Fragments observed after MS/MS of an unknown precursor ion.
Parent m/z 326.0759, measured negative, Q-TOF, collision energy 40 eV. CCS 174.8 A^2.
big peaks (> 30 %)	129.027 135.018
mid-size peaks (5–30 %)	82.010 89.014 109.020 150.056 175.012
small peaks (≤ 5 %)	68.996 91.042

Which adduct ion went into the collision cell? [M-H]-. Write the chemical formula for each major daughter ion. 175.012 C6H2F3N2O-, 135.018 C4H2F3N2-, 129.027 C5H3F2N2-. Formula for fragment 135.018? C4H2F3N2-. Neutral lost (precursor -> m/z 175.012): C8H9NO2. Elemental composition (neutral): C14H12F3N3O3. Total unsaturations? 9. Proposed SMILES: O(C)C(=O)c1cccc(NC(=O)Cn2ccc(C(F)(F)F)n2)c1.
